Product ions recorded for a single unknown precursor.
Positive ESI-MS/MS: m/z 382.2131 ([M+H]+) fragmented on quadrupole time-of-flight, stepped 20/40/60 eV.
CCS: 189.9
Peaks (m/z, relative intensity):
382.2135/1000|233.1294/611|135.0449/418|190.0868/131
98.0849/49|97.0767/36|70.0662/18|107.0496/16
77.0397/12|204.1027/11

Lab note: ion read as [M+H]+, so M = 382.2131 - 1.0073 = 381.2058 Da.
There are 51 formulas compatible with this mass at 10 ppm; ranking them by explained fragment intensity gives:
C15H27N9OS -0.3 ppm, 100%
C19H28FN3O4 -1.5 ppm, 100%
C22H27N3O3 +1.5 ppm, 100%
C12H25F2N9O3 +2.6 ppm, 100%
C17H28ClN7O +3.8 ppm, 100%
Tied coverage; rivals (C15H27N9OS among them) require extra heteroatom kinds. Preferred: C22H27N3O3, +1.5 ppm, RDBE 11.
Annotated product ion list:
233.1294 C13H17N2O2+, loss of C9H11NO
190.0868 C11H12NO2+, loss of C11H16N2O
135.0449 C8H7O2+, loss of C14H21N3O
98.0849 C5H10N2+, loss of C17H18NO3
97.0767 C5H9N2+, loss of C17H19NO3
Final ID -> Cc1cccc(C)c1NC(=O)CN1CCN(Cc2cccc(C(=O)O)c2)CC1 | C22H27N3O3
